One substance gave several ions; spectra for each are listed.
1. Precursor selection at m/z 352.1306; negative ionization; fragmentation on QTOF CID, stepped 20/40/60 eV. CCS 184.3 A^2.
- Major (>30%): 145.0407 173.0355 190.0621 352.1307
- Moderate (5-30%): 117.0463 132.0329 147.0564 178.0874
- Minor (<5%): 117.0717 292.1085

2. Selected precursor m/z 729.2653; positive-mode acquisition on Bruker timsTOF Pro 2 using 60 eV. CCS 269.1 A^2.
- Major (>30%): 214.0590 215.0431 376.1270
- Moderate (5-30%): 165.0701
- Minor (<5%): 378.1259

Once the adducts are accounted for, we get 353.1379 from 352.1306 as [M-H]-; 353.1380 from 729.2653 as [2M+Na]+.
{"formula": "C19H19N3O4", "fragments": "from the [M-H]- precursor, 190.0621 C9H8N3O2-, 173.0355 C9H5N2O2-, 147.0564 C8H7N2O-, 145.0407 C8H5N2O-, 117.0463 C7H5N2-", "smiles": "C(CC(=O)O)(NC(=O)Cn1c(=O)[nH]c2ccccc21)c1ccc(C)cc1"}
